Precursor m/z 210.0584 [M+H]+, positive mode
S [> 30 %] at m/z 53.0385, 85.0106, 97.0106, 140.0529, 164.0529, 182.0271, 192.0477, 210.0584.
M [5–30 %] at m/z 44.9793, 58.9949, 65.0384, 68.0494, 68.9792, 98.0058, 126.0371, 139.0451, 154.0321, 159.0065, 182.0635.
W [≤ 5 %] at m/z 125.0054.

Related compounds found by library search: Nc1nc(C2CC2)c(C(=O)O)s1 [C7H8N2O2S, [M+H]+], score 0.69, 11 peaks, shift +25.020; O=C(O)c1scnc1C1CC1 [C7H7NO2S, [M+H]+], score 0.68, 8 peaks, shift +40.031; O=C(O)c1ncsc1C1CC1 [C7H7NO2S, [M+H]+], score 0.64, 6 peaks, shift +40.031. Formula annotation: C10H11NO2S. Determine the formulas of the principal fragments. 192.0477 C10H10NOS+, 182.0271 C8H8NO2S+, 164.0529 C9H10NS+, 154.0321 C7H8NOS+, 140.0529 C7H10NS+. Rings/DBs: 6. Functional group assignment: carboxylic acid, thiazole. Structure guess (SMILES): O=C(O)c1sc(C2CC2)nc1C1CC1. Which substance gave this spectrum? dicyclopropyl-1,3-thiazole-5-carboxylic acid. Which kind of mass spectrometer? Orbitrap ID-X, MSn scans merged into one pseudo-MS2. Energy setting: stepped or merged NCE 20/30/40/60.
